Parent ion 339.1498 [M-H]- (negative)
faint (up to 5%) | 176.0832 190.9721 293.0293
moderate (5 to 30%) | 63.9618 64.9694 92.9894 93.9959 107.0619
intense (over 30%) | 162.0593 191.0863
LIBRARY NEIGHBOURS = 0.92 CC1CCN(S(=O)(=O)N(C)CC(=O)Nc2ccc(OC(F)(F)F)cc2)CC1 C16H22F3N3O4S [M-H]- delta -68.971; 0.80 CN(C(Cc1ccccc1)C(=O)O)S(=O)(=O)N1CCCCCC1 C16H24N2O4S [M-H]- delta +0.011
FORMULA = C15H24N4O3S
PRECURSOR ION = C15H23N4O3S-
SMILES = Cc1cccc(NC(=O)CN(C)S(=O)(=O)N2CCCC(C)C2)n1
INSTRUMENT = Bruker timsTOF Pro 2
COLLISION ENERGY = 40 eV
CCS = 176.5
